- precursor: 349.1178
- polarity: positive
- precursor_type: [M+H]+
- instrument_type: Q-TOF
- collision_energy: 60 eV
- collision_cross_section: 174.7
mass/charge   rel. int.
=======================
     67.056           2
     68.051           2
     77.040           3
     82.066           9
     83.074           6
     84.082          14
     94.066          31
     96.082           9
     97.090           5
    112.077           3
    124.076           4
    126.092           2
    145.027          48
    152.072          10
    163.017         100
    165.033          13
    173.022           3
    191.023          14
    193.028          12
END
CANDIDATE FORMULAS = C15H16F4N2O3 (+2.4 ppm), C17H17FN2O5 (-4.7 ppm), C17H23ClF2OS (-6.0 ppm), C9H22Cl2N6O4 (+7.4 ppm); 98 CHNOPSFCl formulas within 10 ppm
FORMULA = C15H16F4N2O3
DIAGNOSTIC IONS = 84.082 = tetrahydropyridinium (piperidine type)
SMILES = NC(=O)C1CCCN(C(=O)COc2ccc(F)c(C(F)(F)F)c2)C1
